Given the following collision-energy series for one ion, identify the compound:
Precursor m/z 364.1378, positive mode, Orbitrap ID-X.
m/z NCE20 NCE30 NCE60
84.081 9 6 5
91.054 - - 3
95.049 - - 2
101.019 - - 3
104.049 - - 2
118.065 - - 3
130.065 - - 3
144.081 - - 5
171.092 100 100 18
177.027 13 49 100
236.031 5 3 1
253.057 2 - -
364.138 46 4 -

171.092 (C11H11N2+) rules the low-energy spectrum, and 177.027 (C6H4F3N2O+) rules the high-energy one.
ADDUCT	[M+H]+
FORMULA	C17H16F3N5O
SMILES	c1ccccc1-n1ccc(CCNC(=O)c2cn(C)nc2C(F)(F)F)n1
